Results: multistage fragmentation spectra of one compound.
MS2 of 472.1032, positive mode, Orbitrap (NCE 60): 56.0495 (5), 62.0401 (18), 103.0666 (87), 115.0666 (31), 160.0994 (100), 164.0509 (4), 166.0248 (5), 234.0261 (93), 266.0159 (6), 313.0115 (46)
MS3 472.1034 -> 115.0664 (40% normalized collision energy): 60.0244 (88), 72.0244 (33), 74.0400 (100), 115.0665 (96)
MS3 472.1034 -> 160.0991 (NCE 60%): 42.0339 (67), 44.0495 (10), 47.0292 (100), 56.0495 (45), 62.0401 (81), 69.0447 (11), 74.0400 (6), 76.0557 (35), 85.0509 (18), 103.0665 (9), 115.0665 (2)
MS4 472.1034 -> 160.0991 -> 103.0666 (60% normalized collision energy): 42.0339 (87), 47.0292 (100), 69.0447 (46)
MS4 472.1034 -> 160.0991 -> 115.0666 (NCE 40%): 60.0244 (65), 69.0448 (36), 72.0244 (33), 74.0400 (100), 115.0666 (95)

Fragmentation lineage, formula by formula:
C17H20F2N7O3S2+ -(C12H9FN2O3S2)-> C5H11FN5+ -(CH3N3)-> C4H8FN2+
C17H20F2N7O3S2+ -(C12H9FN2O3S2)-> C5H11FN5+ -(H3N3)-> C5H8FN2+
Precursor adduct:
[M+H]+
Identify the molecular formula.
C17H19F2N7O3S2
Which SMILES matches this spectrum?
Cc1nc(NC(=O)NCCc2nnn(CCF)n2)sc1-c1ccc(S(C)(=O)=O)c(F)c1
Name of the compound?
NVP-QAV-572
